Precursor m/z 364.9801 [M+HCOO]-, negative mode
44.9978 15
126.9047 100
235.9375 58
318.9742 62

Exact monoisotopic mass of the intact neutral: 319.9822. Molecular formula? C10H10FIN2O. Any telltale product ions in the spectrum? 126.9047 = iodide. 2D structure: O=C(Nc1ccc(I)cc1F)NC1CC1. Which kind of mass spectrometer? Orbitrap ID-X. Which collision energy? stepped or merged NCE 15/20/60.
